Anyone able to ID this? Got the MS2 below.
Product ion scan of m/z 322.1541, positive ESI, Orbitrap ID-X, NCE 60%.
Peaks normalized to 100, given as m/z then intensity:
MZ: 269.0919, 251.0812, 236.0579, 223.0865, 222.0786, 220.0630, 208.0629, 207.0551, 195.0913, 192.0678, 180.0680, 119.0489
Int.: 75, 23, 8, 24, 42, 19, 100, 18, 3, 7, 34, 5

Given [M+H]+, one obtains M = 322.1541 - 1.0073 = 321.1468 Da.
Within 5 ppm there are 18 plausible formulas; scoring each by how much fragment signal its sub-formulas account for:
C12H16FN9O +2.0 ppm, 70%
C11H20F5N3O2 -2.3 ppm, 67%
C19H19N3O2 -2.8 ppm, 79%
C12H24F4NO2P -3.9 ppm, 65%
Best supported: C19H19N3O2, mass error -2.8 ppm, RDBE 12.
Fragment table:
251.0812 C15H11N2O2+, loss of pyrrolidine (C4H9N)
223.0865 C14H11N2O+, loss of C5H9NO
222.0786 C14H10N2O+, loss of C5H10NO
208.0629 C13H8N2O+, loss of C6H12NO
180.0680 C12H8N2+, loss of C7H12NO2
The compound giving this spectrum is 1-[3-(4-METHOXYPHENYL)IMIDAZO[1,2-A]PYRIDINE-2-CARBONYL]PYRROLIDINE, C19H19N3O2, SMILES COc1ccc(-c2c(C(=O)N3CCCC3)nc3ccccn23)cc1.
